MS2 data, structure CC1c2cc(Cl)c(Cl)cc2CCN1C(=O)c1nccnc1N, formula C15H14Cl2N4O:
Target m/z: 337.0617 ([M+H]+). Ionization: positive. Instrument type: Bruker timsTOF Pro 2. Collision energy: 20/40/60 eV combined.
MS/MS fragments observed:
94.0404: 999 C4H4N3+
96.0560: 899 C4H6N3+
337.0623: 691 C15H15Cl2N4O+
214.0188: 670 C10H10Cl2N+
122.0354: 325 C5H4N3O+
129.0703: 284 C10H9+
67.0292: 163
164.0382: 149 C10H9Cl+
124.0511: 145 C5H6N3O+
199.0051: 121
128.0620: 98 C10H8+
69.0451: 83
127.0546: 41 C10H7+
163.0316: 39 C10H8Cl+
158.9768: 30 C7H5Cl2+
218.0308: 25
CCS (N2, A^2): 184.5
